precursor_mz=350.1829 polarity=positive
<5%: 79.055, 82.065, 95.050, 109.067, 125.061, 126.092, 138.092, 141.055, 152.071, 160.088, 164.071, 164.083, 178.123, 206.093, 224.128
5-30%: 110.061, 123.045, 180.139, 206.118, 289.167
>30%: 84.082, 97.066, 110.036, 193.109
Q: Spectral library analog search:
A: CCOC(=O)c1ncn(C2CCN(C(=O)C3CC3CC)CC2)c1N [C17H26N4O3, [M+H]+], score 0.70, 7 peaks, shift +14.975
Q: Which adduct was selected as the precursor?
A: [M+H]+
Q: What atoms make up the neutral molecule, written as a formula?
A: C16H23N5O4
Q: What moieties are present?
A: carboxylic acid; amide; piperidine; imidazole
Q: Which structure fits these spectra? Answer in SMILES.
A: CC1(C)CC1(C(=O)O)C(=O)N1CCC(n2cnc(C(N)=O)c2N)CC1
Q: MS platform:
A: Bruker timsTOF Pro 2
Q: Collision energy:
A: 40 eV
Q: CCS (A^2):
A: 183.4
